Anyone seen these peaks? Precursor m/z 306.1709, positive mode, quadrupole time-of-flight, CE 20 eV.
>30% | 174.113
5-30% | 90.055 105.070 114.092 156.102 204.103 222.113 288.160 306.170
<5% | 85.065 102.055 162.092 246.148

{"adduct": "[M+H]+", "neutral_mass": "305.1627", "precursor_ion": "C17H24NO4+", "fragments": "288.160 C17H22NO3+, 222.113 C12H16NO3+, 174.113 C8H16NO3+, 114.092 C6H12NO+, 105.070 C8H9+", "neutral_losses": "H2O (water) to 288.160", "formula": "C17H23NO4", "rdbe": "7", "groups": "carboxylic acid, amide, benzene ring", "smiles": "Cc1ccccc1CC(=O)N(CCC(=O)O)C1CCOCC1"}
